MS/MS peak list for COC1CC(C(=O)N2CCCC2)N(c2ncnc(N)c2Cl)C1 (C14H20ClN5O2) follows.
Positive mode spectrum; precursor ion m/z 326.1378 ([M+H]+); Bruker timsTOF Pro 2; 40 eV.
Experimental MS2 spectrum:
227.0700  554 C9H12ClN4O+
201.0543  143 C7H10ClN4O+
195.0437  999
186.0316  70
170.0357  237
157.0263  81 C5H6ClN4+
151.0619  156 C6H7N4O+
143.0248  112
